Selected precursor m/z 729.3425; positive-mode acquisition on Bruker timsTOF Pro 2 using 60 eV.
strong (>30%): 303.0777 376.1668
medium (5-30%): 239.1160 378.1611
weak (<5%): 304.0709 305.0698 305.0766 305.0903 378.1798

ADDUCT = [2M+Na]+
FORMULA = C17H27N3O3S
FRAGMENTS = 376.1668 C17H27N3NaO3S+, 239.1160 C13H16N2NaO+
RDBE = 6
SMILES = CCN(CC)S(=O)(=O)NCc1ccc(C(=O)N2CCCCC2)cc1
